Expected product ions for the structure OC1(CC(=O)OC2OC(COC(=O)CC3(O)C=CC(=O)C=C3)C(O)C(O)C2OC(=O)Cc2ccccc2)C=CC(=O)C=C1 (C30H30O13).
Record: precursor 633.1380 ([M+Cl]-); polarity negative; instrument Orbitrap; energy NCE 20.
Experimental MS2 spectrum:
108.022:52 123.045:203 135.045:108 149.024:803 159.045:217 167.035:999 177.056:45 189.055:49
